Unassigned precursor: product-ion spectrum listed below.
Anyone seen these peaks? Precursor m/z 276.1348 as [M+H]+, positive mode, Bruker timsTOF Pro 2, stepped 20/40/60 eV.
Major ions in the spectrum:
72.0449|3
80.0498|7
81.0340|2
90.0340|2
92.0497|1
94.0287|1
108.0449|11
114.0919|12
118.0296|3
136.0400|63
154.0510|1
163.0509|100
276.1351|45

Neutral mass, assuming [M+H]+: 276.1348 - 1.0073 = 275.1275 Da.
Within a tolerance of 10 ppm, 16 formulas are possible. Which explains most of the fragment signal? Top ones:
C14H17N3O3 +1.9 ppm, 99%
C11H18FN3O4 -2.2 ppm, 18%
C12H22NO4P -4.1 ppm, 18%
C8H18N7O2P +5.7 ppm, 49%
The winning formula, C14H17N3O3, shows a +1.9 ppm deviation and RDBE 8.
Candidate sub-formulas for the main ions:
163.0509 C8H7N2O2+, loss of C6H11NO
114.0919 C6H12NO+, loss of C8H6N2O2
108.0449 C6H6NO+, loss of C8H12N2O2
80.0498 C5H6N+, loss of C9H12N2O3
72.0449 C3H6NO+, loss of C11H12N2O2
Suggested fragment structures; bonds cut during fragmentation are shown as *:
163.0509 *OC(=O)c1ccn2cncc2c1
114.0919 *CCC(=O)NC(C)C
Matched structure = 2-[(propan-2-yl)carbamoyl]ethyl imidazo[1,5-a]pyridine-7-carboxylate, C14H17N3O3, CC(C)NC(=O)CCOC(=O)c1ccn2cncc2c1
